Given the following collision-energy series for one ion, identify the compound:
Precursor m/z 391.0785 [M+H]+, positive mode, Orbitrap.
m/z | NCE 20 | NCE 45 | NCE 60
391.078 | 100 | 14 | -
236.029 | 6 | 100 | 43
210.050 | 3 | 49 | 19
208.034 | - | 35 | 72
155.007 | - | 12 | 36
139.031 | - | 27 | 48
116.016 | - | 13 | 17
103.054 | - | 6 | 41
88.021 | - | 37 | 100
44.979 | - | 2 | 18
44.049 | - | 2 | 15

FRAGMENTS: 236.029 C10H7FN3OS+; 210.050 C9H9FN3S+; 208.034 C9H7FN3S+; 139.031 C8H8Cl+; 103.054 C8H7+; 44.049 C2H6N+
FORMULA: C18H16ClFN4OS
SMILES: c1(C(=O)NCCc2ccc(Cl)cc2)sc(Nc2ccc(F)cn2)nc1C
